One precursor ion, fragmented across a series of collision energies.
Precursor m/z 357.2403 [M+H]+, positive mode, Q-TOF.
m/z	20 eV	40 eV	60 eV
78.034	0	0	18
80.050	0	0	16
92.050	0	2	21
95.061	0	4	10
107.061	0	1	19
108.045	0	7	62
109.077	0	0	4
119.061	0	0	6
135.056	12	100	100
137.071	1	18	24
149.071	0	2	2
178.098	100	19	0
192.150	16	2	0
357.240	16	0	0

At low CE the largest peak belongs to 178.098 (C9H12N3O+); by high CE, 135.056 (C7H7N2O+) is largest.
FRAGMENTS: 192.150 C11H18N3+; 178.098 C9H12N3O+; 137.071 C7H9N2O+; 135.056 C7H7N2O+; 108.045 C6H6NO+; 107.061 C6H7N2+; 92.050 C6H6N+; 80.050 C5H6N+
FORMULA: C19H28N6O
SMILES: CNC(=O)c1cccnc1N(C)CC1CCCN(C)C1c1cnn(C)c1
